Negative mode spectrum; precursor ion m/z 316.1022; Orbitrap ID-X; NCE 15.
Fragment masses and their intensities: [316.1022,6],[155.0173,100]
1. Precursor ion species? [M-H]-
2. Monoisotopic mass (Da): 317.1086
3. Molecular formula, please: C17H19NO3S
4. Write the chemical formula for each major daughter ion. 155.0173 C7H7O2S-
5. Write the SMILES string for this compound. c1cccc(NC(=O)CCCS(=O)(=O)c2ccc(C)cc2)c1
6. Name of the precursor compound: N-phenyl-4-tosylbutanamide
